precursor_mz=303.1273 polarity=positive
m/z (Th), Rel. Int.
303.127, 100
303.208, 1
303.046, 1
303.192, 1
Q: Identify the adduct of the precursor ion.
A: [M+H]+
Q: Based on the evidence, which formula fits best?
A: C15H18N4OS
Q: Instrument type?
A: Orbitrap ID-X
Q: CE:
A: NCE 20
